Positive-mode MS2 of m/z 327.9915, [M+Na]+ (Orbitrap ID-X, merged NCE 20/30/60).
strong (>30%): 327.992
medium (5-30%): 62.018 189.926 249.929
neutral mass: 305.0025
formula: C10H8BrN7
rdbe: 10
class: Organoheterocyclic compounds > Diazines > Pyrimidines and pyrimidine derivatives
smiles: Nc1nc(-n2cccn2)nc(-n2cccn2)c1Br
name: Taminadenant
